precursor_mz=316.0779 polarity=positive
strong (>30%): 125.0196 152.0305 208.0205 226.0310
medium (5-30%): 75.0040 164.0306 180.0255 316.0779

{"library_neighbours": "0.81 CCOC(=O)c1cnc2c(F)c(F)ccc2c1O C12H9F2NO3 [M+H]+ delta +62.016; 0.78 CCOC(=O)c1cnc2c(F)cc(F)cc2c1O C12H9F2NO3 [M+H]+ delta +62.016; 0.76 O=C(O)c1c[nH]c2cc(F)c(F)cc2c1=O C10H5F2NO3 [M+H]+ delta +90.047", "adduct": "[M+H]+", "candidate_formulas": "C17H11F2NO3 (-0.2 ppm), C11H13N3O8 (+1.1 ppm), C13H10FN7S (+1.2 ppm), C12H12ClF2N5O (+2.5 ppm), C11H17Cl2F2N3O (-3.3 ppm); 31 CHNOPSFCl formulas within 5 ppm", "formula": "C17H11F2NO3", "smiles": "COc1ccc(C(=O)c2c[nH]c3cc(F)c(F)cc3c2=O)cc1", "name": "6,7-difluoro-3-(4-methoxybenzoyl)-1,4-dihydroquinolin-4-one", "instrument": "Orbitrap ID-X, MSn scans merged into one pseudo-MS2", "collision_energy": "merged NCE 20/30/40/60"}
